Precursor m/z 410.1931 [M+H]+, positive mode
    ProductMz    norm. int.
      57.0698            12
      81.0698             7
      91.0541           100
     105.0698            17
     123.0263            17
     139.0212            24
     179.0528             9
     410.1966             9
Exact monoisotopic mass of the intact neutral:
409.1858
Formula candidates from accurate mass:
C20H31N3O2S2 (+0.1 ppm), C19H27F4NO4 (-4.4 ppm), C13H28N7O6P (+4.8 ppm); 53 CHNOPSFCl formulas within 5 ppm
Formula:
C20H31N3O2S2
What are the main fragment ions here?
139.0212 C7H7OS+, 123.0263 C7H7S+, 105.0698 C8H9+, 91.0541 C7H7+, 57.0698 C4H9+
Which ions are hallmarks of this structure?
91.0541 = benzyl/tropylium, 57.0698 = butyl cation
Translate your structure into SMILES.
CCCCCCCCCCCCc1ccc(S(=O)(=O)Nc2nncs2)cc1
Instrument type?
Orbitrap ID-X
CE:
NCE 30%
